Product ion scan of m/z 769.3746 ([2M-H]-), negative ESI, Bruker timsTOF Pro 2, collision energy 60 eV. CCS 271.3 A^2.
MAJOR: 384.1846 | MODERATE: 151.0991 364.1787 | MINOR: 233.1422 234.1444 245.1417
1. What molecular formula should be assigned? C20H24FN5O2
2. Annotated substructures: amide, benzene ring, piperidine, aryl fluoride
3. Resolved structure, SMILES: O=C(c1ccc(F)cc1)N1CCCC(C(=O)N2CCC(c3nnc[nH]3)CC2)C1
